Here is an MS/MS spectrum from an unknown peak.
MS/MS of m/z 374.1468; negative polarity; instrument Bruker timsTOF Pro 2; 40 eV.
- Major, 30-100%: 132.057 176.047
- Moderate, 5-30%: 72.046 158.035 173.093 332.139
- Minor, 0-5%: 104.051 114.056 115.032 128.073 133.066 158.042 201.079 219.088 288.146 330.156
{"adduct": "[M-H]-", "formula": "C17H21N5O5", "groups": "carboxylic acid, amide, morpholine, pyrazole, pyrimidine", "smiles": "CC(=O)N(CC(=O)O)CC1CN(C(=O)c2cnn3ccc(C)nc23)CCO1"}
